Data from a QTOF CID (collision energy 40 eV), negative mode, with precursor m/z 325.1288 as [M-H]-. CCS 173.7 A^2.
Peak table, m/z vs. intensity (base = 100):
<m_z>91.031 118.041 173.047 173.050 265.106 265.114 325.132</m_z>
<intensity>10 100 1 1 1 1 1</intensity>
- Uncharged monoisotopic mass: 326.1354
- Top-ranked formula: C15H17F3N4O
- Candidate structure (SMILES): O=C(NCc1nnc2ccccn12)C1CCCC(C(F)(F)F)C1
- What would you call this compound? N-({[1,2,4]triazolo[4,3-a]pyridin-3-yl}methyl)-3-(trifluoromethyl)cyclohexane-1-carboxamide
